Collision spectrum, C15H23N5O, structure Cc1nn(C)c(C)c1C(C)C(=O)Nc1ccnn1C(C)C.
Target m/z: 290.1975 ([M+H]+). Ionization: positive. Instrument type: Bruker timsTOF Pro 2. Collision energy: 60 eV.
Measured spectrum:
77.039 3 / 79.054 4 / 80.050 14 "C5H6N+" / 81.058 13 / 82.066 17 / 84.056 9 "C3H6N3+" /
94.066 6 "C6H8N+" / 95.061 3 "C5H7N2+" / 96.081 7 / 107.061 4 "C6H7N2+" / 108.081 3 "C7H10N+" / 109.076 7 "C6H9N2+" /
111.092 5 "C6H11N2+" / 121.076 11 "C7H9N2+" / 122.084 16 "C7H10N2+" / 123.091 6 "C7H11N2+" / 137.108 100 "C8H13N2+"
Ion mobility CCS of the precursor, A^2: 169.8
